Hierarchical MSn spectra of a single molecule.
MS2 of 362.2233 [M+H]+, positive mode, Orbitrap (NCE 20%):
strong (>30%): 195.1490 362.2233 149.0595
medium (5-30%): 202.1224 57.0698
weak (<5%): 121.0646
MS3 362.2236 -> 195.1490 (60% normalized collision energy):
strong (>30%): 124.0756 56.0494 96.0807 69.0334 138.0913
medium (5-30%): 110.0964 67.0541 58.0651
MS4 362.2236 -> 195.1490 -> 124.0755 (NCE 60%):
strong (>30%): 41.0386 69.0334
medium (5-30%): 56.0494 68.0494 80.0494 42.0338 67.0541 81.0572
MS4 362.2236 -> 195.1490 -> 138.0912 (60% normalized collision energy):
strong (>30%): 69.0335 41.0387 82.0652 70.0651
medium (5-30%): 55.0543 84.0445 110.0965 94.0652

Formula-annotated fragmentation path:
C20H29FN3O2+ -(C9H10FNO)-> C11H19N2O+ -(C4H9N)-> C7H10NO+
C20H29FN3O2+ -(C9H10FNO)-> C11H19N2O+ -(C3H7N)-> C8H12NO+
State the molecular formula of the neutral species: C20H28FN3O2. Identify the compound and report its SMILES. CC(C(=O)N(C)Cc1cccc(F)c1)N1CCC(N2CCCC2=O)CC1.
